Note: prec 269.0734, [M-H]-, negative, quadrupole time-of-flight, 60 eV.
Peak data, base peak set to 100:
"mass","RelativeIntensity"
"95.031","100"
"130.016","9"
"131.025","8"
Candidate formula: C15H11FN2O2. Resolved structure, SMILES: Cc1nc2ccc(NC(=O)c3ccc(F)cc3)cc2o1.
